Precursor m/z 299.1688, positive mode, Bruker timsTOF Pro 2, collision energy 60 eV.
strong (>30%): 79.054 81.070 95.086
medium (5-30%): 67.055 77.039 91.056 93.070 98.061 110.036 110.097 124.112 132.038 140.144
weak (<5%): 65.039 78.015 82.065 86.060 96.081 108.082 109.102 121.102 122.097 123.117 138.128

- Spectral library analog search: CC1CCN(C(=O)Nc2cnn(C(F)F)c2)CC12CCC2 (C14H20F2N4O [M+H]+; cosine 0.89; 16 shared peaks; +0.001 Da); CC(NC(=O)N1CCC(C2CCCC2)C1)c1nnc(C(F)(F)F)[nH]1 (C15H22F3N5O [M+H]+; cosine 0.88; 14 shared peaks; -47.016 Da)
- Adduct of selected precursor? [M+H]+
- What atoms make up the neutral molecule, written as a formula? C14H20F2N4O
- Can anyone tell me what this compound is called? N-[1-(difluoromethyl)-1H-pyrazol-4-yl]-8-azaspiro[4.5]decane-8-carboxamide
- Report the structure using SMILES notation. O=C(Nc1cnn(C(F)F)c1)N1CCC2(CCCC2)CC1
